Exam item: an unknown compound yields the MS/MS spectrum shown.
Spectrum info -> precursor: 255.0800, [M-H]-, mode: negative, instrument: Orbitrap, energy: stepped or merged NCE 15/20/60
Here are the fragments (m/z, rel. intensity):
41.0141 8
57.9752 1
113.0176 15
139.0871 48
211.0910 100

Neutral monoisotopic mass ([M-H]-): 255.0800 + 1.0073 = 256.0873 Da
12 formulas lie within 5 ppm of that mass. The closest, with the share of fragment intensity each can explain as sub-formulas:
C8H14F2N2O5 +0.8 ppm, 32%
C10H18ClFO4 -1.9 ppm, 67%
C9H18F2N2S2 -2.6 ppm, 14%
C11H16N2O3S -3.5 ppm, 100%
C11H16N2O3S explains the most fragment signal, so it is taken as the formula (-3.5 ppm, 5 rings plus double bonds).
The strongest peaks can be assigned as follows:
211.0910 C10H15N2OS-, loss of carbon dioxide (CO2)
113.0176 C4H5N2S-, loss of C7H10O3
Product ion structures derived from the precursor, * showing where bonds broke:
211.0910 *Cc1csc(NC(=O)CC(C)(C)C)n1
113.0176 *Cc1csc(N*)n1
The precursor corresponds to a C11H16N2O3S species with structure CC(C)(C)CC(=O)Nc1nc(CC(=O)O)cs1.
